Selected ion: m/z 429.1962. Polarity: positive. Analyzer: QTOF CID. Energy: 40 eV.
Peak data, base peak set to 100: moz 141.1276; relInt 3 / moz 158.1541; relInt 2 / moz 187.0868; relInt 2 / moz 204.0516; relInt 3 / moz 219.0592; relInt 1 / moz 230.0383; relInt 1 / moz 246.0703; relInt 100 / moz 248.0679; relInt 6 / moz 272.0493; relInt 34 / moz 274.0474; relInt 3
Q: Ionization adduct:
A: [M+H]+
Q: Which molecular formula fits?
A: C22H28N4O3S
Q: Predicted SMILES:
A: CC(C)(CNC(=O)Nc1nc(-c2ccc3c(c2)CCC(=O)N3)cs1)C1CCOCC1
